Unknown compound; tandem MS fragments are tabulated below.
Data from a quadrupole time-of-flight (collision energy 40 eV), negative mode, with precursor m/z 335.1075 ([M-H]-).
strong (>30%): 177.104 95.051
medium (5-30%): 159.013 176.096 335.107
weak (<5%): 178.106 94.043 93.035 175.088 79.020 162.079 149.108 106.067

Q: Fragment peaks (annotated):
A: 177.104 C10H13N2O-, 176.096 C10H12N2O-, 159.013 C6H7O3S-, 95.051 C6H7O-
Q: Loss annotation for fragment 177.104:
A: C6H6O3S
Q: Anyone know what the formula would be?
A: C16H20N2O4S
Q: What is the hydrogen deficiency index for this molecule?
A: 8
Q: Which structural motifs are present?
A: amide, aniline nitrogen, sulfonamide, benzene ring, furan
Q: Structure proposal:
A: Cc1cc(S(=O)(=O)Nc2cc(C(=O)N(C)C)ccc2C)c(C)o1
Q: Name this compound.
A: 3-(2,5-dimethylfuran-3-sulfonamido)-N,N,4-trimethylbenzamide
